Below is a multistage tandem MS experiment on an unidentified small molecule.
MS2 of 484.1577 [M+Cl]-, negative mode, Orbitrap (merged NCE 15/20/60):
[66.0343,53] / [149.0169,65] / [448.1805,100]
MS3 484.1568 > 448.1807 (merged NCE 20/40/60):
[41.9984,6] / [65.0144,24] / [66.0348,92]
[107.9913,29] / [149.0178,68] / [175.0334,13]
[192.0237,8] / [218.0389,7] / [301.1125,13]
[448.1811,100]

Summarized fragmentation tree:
C24H27ClN5O2S- -(ClH)-> C24H26N5O2S-
FORMULA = C24H27N5O2S
SMILES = O=C(c1cc(-c2cccs2)[nH]n1)N1CCCN(C2CCN(Cc3ccccc3)C2=O)CC1
NAME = 1-BENZYL-3-{4-[3-(THIOPHEN-2-YL)-1H-PYRAZOLE-5-CARBONYL]-1,4-DIAZEPAN-1-YL}PYRROLIDIN-2-ONE
